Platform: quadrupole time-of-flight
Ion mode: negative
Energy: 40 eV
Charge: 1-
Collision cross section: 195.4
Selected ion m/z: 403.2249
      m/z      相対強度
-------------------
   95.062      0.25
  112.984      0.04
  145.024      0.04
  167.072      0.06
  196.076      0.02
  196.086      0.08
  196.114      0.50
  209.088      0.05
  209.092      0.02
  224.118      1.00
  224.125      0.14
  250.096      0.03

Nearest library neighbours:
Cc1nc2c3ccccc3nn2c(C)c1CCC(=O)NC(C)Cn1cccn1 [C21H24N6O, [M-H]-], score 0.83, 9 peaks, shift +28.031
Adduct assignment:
[M-H]-
Neutral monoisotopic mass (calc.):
404.2325
Neutral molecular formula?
C23H28N6O
Suggested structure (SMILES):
c1(C)nc2c3ccccc3nn2c(C)c1CCC(=O)NCCCn1nc(C)cc1C
